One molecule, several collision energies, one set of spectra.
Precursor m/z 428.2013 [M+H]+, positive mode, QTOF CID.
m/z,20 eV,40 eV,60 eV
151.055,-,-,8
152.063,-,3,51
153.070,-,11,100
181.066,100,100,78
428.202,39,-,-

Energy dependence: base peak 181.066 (C13H9O+) at low CE -> 153.070 (C12H9+) at high CE.
FRAGMENTS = 181.066 C13H9O+; 153.070 C12H9+; 152.063 C12H8+
FORMULA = C23H29N3O3S
SMILES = O=C(c1ccc(-c2ccccc2)cc1)N1CCN(S(=O)(=O)N2CCCCCC2)CC1
